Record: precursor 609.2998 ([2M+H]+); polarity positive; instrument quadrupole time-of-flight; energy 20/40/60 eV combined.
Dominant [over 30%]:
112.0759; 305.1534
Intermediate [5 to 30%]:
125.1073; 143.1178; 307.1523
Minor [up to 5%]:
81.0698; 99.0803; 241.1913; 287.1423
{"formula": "C13H24N2O4S", "smiles": "CC1CCC(CS(=O)(=O)N(C)CCN2CCCC2=O)O1"}
